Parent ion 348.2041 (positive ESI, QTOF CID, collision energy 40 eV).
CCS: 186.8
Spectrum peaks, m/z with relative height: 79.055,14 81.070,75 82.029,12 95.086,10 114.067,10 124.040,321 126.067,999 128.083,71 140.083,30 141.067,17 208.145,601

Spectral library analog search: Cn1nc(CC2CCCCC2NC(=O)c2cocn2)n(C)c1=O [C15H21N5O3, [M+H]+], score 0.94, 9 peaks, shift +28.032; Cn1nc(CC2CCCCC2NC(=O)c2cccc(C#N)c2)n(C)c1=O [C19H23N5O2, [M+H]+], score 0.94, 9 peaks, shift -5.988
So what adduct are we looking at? [M+H]+
Which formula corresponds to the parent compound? C17H25N5O3
Annotated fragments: 208.145 C11H18N3O+, 128.083 C5H10N3O+, 126.067 C5H8N3O+, 124.040 C6H6NO2+, 81.070 C6H9+
Groups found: amide
2D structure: Cc1nc(C(=O)NC2CCCCC2Cc2nn(C)c(=O)n2C)c(C)o1
